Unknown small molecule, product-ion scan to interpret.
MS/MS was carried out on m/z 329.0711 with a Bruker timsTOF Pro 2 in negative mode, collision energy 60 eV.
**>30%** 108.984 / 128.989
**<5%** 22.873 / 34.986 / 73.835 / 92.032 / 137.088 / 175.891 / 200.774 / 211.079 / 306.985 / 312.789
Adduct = [M+HCOO]-
Formula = C13H14ClFN2O2
Name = (3S,4S)-1-(4-chloro-3-fluorobenzoyl)-4-methylpyrrolidine-3-carboxamide
Smiles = c1c(C(=O)N2CC(C)C(C(N)=O)C2)ccc(Cl)c1F
